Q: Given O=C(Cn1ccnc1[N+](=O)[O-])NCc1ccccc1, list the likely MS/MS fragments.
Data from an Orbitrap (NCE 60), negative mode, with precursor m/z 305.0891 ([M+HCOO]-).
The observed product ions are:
44.998[27%], 45.993[100%] NO2-, 66.022[3%] C3H2N2-, 82.017[7%] C3H2N2O-, 96.020[30%] C3H2N3O-, 112.015[31%] C3H2N3O2-
